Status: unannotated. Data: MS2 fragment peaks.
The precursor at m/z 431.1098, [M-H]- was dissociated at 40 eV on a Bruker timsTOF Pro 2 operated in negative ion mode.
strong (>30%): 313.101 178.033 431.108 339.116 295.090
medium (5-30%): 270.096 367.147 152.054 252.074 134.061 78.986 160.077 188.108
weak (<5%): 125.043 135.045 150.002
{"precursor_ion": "C21H23N2O4S2-", "formula": "C21H24N2O4S2", "rdbe": "11", "smiles": "Cc1ccc(C(=O)Nc2sc3c(c2C(=O)NC2CCS(=O)(=O)C2)CCCC3)cc1"}
